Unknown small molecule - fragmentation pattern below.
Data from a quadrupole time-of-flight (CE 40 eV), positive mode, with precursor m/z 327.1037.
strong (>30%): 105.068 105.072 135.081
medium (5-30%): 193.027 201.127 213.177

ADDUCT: [M+Na]+
FORMULA: C17H20O3S
GROUPS: sulfone; methoxy; benzene ring
SMILES: COc1ccc(C)cc1CS(=O)(=O)CCc1ccccc1
